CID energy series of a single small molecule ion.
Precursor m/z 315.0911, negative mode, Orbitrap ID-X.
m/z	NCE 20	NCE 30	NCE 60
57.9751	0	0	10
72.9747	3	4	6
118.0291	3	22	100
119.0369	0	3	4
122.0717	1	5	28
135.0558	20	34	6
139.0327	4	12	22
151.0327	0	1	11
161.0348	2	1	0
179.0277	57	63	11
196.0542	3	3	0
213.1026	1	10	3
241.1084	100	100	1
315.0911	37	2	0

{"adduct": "[M-H]-", "formula": "C15H16N4O2S", "smiles": "N(=Cc1cccc(O)c1)NC(=O)CSc1nc(C)cc(C)n1"}
